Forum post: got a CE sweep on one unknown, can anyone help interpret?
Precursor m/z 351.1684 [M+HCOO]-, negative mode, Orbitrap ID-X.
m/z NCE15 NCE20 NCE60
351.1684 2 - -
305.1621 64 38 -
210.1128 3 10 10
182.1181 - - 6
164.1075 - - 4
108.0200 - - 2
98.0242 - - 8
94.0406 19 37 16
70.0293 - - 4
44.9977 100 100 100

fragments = 305.1621 C15H21N4O3-; 210.1128 C11H16NO3-; 94.0406 C4H4N3-
formula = C15H22N4O3
smiles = C1(=O)CC(C(=O)NC2CCC(CO)CC2)CN1c1cn[nH]c1
